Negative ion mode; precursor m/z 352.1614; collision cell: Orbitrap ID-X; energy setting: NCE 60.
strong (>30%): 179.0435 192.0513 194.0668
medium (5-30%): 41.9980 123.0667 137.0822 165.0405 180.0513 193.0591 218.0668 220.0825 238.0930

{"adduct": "[M-H]-", "candidate_formulas": "C15H26ClF2N3O2 (+1.5 ppm), C18H28ClN3S (-1.6 ppm), C15H23N5O5 (-3.5 ppm), C11H24F5N5S (+4.0 ppm); 22 CHNOPSFCl formulas within 5 ppm", "formula": "C15H23N5O5", "precursor_ion": "C15H22N5O5-", "groups": "alcohol, imidazole, pyrimidine", "smiles": "O=c1[nH]c(=O)n(C)c2nc(NCC(C)O)n(CC(O)COCC=C)c12"}
